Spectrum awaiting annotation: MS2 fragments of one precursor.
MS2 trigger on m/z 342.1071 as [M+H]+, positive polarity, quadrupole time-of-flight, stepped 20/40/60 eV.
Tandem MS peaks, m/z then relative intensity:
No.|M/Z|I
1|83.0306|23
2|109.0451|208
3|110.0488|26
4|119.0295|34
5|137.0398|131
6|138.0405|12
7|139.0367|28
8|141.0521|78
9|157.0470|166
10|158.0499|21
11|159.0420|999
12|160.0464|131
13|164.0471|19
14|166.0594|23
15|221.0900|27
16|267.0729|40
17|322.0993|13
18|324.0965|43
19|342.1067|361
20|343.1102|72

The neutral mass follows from [M+H]+ as 342.1071 - 1.0073 = 341.0998 Da.
Formula: C15H14F3N3O3, +3.2 ppm, RDBE 9 (one of 80 candidates at 10 ppm).
Identify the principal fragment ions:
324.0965 C15H13F3N3O2+, loss of water (H2O)
267.0729 C13H10F3N2O+, loss of C2H5NO2
159.0420 C8H6F3+, loss of C7H9N3O3
119.0295 C8H4F+, loss of C7H11F2N3O3
109.0451 C7H6F+, loss of C8H9F2N3O3
These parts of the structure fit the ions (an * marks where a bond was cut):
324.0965 *C(=O)c1cnn(C)c1C(=O)N(C)Cc1cccc(C(F)(F)F)c1
159.0420 *Cc1cccc(C(F)(F)F)c1
The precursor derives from 1-methyl-5-[methyl({[3-(trifluoromethyl)phenyl]methyl})carbamoyl]-1H-pyrazole-4-carboxylic acid (C15H14F3N3O3), SMILES c1(CN(C)C(=O)c2c(C(=O)O)cnn2C)cccc(C(F)(F)F)c1.
